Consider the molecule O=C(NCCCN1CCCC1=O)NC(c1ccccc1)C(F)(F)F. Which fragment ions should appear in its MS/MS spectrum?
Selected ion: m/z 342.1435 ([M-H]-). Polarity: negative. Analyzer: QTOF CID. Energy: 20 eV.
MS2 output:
68.995[0.04]
102.038[0.20]
134.042[0.93]
154.047[1.00]
167.081[0.50]
176.040[0.06]
272.141[0.88]
272.147[0.13]
302.130[0.11]
322.134[0.18]
323.143[0.07]
342.142[0.94]
